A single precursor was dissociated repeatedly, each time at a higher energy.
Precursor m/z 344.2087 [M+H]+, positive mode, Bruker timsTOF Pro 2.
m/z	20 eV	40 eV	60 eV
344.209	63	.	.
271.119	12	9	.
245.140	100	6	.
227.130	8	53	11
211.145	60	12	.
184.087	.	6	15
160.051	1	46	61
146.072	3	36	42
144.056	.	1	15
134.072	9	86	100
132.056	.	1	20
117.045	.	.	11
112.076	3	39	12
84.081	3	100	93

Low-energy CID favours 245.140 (C13H17N4O+), whereas high-energy CID favours 134.072 (C7H8N3+).
Formula: C18H25N5O2
Smiles: CC(C)CNC(=O)N1CCCC(C(=O)Nc2cccc3[nH]cnc23)C1
